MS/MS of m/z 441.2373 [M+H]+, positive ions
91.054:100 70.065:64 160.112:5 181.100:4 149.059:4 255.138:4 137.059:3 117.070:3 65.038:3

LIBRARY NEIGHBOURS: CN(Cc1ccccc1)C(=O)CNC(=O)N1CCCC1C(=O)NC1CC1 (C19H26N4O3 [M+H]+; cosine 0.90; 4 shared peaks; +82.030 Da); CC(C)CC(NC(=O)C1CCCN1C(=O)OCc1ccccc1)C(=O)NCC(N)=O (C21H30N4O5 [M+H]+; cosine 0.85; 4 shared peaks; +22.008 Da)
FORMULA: C25H32N2O5
DIAGNOSTIC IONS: 91.054 = benzyl/tropylium; 70.065 = pyrrolinium (proline/pyrrolidine immonium)
SMILES: CCOc1ccc(CCNC(=O)C2CCCN2C(=O)OCc2ccccc2)cc1OCC
NAME: BENZYL 2-{[2-(3,4-DIETHOXYPHENYL)ETHYL]CARBAMOYL}PYRROLIDINE-1-CARBOXYLATE
INSTRUMENT: Orbitrap ID-X
COLLISION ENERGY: 60% (normalized)
